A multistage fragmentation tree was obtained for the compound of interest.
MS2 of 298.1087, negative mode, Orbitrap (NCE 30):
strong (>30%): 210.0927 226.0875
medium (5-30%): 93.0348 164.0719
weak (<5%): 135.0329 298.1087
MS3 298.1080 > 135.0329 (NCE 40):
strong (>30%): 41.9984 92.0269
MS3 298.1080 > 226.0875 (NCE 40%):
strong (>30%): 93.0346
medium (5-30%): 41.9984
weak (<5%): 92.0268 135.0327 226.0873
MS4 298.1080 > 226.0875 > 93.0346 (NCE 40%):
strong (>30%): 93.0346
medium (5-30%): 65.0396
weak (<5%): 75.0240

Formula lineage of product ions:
C17H16NO4- -(C10H11O2)-> C7H5NO2-
C17H16NO4- -(C3H4O2)-> C14H12NO2- -(C8H7NO)-> C6H5O-
ADDUCT	[M-H]-
FORMULA	C17H17NO4
SMILES	C(C)Oc1ccc(C(=O)NCc2cccc(C(=O)O)c2)cc1
